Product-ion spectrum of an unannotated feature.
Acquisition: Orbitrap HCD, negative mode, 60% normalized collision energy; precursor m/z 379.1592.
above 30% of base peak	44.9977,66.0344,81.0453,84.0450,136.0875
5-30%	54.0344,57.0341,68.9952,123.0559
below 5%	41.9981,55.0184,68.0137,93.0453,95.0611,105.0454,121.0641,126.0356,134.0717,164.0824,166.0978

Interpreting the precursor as [M+HCOO]- gives M = 379.1592 - 44.9982, i.e. 334.1610 Da.
16 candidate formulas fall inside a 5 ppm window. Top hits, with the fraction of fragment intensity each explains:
C12H26N6OS2 +0.1 ppm, 97%
C17H20F2N4O +1.4 ppm, 97%
C14H21F3N4O2 -2.0 ppm, 100%
C20H19FN4 +4.9 ppm, 97%
Annotation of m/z 68.9952 as CF3- requires C14H21F3N4O2; C20H19FN4 cannot supply it.
Taking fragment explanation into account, C14H21F3N4O2 ranks highest (-2.0 ppm; RDBE 5).
Here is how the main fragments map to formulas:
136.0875 C7H10N3-, loss of C8H12F3NO4
126.0356 C6H5FNO-, loss of C9H17F2N3O3
123.0559 C6H7N2O-, loss of C9H15F3N2O3
84.0450 C4H6NO-, loss of C11H16F3N3O3
81.0453 C4H5N2-, loss of C11H17F3N2O4
68.9952 CF3-, loss of C14H22N4O4
66.0344 C4H4N-, loss of C11H18F3N3O4
57.0341 C3H5O-, loss of C12H17F3N4O3
54.0344 C3H4N-, loss of C12H18F3N3O4
Structural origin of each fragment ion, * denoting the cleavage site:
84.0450 *C1CN(*)CCO1
81.0453 *c1ccnn1C
68.9952 *C(F)(F)F
Identification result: 2-(1-methyl-1H-pyrazol-5-yl)-N-[(2S)-1,1,1-trifluoro-3-methylbutan-2-yl]morpholine-4-carboxamide (C14H21F3N4O2) with SMILES CC(C)C(NC(=O)N1CCOC(c2ccnn2C)C1)C(F)(F)F.
